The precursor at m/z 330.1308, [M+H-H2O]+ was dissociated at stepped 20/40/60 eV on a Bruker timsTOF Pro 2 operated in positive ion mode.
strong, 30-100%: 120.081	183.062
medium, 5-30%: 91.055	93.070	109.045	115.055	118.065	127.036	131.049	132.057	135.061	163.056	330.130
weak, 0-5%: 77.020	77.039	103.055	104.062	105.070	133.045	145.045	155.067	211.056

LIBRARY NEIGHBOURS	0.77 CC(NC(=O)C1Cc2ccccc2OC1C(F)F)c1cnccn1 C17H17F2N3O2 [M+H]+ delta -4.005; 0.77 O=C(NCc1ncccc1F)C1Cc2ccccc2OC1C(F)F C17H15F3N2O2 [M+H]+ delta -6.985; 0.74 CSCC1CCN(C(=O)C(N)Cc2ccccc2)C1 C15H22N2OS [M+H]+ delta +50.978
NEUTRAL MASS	347.1333
CANDIDATE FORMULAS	C19H19F2NO3 (+2.3 ppm), C17H21F4NS (+2.9 ppm), C13H20F2N5O2P (+5.2 ppm), C10H23ClFN5O5 (-8.9 ppm); 65 CHNOPSFCl formulas within 10 ppm
FORMULA	C19H19F2NO3
FRAGMENTS	183.062 C10H9F2O+; 163.056 C10H8FO+; 135.061 C9H8F+; 132.057 C9H8O+; 120.081 C8H10N+; 115.055 C9H7+; 109.045 C7H6F+; 93.070 C7H9+
SMILES	N(Cc1ccccc1CO)C(=O)C1Cc2ccccc2OC1C(F)F
NAME	rac-(2R,3R)-2-(difluoromethyl)-N-{[2-(hydroxymethyl)phenyl]methyl}-3,4-dihydro-2H-1-benzopyran-3-carboxamide
